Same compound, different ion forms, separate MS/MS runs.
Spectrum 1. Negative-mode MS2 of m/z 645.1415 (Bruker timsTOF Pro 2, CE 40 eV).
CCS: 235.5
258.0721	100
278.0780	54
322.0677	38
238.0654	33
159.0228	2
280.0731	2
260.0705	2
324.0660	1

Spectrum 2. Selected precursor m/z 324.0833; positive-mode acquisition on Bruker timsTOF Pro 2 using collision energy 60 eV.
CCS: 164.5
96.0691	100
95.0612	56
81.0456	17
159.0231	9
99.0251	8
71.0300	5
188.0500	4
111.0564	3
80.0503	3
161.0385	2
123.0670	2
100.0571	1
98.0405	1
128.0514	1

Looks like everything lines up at 323.0744 from 645.1415 as [2M-H]-, 323.0760 from 324.0833 as [M+H]+ neutral.
formula	C11H15F2N3O4S
fragments	from the [2M-H]- precursor, 278.0780 C10H14F2N3O2S-, 258.0721 C10H13FN3O2S-, 238.0654 C10H12N3O2S-
smiles	Cc1nn(C)cc1S(=O)(=O)N1CCC(F)(F)C(C(=O)O)C1
